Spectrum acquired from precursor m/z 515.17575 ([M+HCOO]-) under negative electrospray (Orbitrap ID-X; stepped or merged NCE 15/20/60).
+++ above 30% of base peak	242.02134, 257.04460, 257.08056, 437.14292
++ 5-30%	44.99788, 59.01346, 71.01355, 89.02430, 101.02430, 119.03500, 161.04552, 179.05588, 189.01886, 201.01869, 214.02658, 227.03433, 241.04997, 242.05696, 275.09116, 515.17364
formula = C22H30O11
smiles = c1(=O)ccc2c(OC)c(CC(O)C(C)(C)OC3OC(CO)C(O)C(O)C3O)c(OC)cc2o1
